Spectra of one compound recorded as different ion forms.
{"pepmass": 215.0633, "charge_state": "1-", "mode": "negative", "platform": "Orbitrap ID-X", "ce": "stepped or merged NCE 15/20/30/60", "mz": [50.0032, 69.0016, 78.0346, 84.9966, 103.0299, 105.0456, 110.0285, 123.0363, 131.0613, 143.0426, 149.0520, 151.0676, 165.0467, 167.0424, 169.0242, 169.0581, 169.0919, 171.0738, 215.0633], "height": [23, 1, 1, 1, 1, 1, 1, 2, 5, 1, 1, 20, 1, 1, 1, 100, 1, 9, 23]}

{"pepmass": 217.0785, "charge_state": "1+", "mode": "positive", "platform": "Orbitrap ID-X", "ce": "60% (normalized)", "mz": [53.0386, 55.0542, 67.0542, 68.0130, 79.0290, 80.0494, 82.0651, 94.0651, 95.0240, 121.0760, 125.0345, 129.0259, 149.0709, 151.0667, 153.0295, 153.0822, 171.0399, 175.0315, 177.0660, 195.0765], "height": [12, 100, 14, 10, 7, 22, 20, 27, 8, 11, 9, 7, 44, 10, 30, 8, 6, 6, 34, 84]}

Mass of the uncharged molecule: 216.0706 from 215.0633 as [M-H]-; 216.0712 from 217.0785 as [M+H]+.
Q: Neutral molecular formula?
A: C9H10F2N2O2
Q: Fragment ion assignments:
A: from the [M+H]+ precursor, 177.0660 C9H9N2O2+, 149.0709 C8H9N2O+, 121.0760 C7H9N2+, 55.0542 C4H7+, 53.0386 C4H5+
Q: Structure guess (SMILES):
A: O=C(O)c1c(C(F)F)nc2n1CCCC2
